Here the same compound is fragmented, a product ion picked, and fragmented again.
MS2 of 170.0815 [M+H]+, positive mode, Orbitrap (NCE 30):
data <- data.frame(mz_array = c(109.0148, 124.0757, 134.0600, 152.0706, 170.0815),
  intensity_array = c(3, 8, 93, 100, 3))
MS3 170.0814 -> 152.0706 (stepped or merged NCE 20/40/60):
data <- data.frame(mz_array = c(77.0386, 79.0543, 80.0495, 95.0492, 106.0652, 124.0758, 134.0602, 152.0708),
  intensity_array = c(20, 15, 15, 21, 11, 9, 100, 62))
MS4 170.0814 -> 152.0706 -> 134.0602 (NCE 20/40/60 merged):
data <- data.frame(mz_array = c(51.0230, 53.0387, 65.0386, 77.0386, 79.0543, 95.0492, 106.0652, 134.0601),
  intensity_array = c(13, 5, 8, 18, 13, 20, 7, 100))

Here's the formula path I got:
C8H12NO3+ -(H2O)-> C8H10NO2+ -(H2O)-> C8H8NO+
1. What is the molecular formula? C8H11NO3
2. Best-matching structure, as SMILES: C(O)c1c(CO)cnc(C)c1O
3. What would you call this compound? pyridoxine
4. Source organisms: Homo sapiens, Escherichia coli
